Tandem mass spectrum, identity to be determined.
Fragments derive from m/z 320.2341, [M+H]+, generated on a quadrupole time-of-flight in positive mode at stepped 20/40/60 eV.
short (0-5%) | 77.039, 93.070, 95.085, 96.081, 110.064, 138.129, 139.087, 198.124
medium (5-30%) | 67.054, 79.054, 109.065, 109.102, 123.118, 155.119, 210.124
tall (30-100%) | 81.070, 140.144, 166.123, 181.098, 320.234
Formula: C18H29N3O2
Smiles: Cc1noc(C)c1CCCNC(=O)N1CC(C)C2CCCCC21
